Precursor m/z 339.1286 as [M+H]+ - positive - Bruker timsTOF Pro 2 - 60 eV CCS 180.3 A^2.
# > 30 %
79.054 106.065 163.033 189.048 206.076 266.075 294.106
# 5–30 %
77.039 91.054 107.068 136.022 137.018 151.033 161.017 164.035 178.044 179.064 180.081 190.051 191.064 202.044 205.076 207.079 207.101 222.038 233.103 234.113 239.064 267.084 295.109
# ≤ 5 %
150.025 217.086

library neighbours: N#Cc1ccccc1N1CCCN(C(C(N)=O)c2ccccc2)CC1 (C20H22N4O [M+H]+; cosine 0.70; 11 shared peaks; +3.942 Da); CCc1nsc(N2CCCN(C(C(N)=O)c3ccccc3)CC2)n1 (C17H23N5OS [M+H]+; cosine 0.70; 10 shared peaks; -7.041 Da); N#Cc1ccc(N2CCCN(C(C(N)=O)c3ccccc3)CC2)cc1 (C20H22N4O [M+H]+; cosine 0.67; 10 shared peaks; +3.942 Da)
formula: C18H18N4OS
fragments: 266.075 C15H12N3S+, 206.076 C10H12N3S+, 163.033 C8H7N2S+, 106.065 C7H8N+, 79.054 C6H7+
diagnostic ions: 91.054 = benzyl/tropylium, 77.039 = phenyl
smiles: NC(=O)C(Nc1ncnc2sc3c(c12)CCCC3)c1ccccc1
